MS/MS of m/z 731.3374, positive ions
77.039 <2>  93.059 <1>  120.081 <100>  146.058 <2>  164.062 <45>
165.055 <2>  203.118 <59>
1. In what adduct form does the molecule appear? [2M+H]+
2. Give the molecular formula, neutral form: C20H20FN5O
3. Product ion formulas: 203.118 C12H15N2O+; 164.062 C8H7FN3+
4. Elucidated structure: c1cc(C(C)Nc2ncnc3c(F)cccc23)ccc1NC(=O)NC1CC1
5. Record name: 3-cyclopropyl-1-(4-{1-[(8-fluoroquinazolin-4-yl)amino]ethyl}phenyl)urea
6. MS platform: Bruker timsTOF Pro 2
7. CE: 60 eV
8. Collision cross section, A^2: 254.9
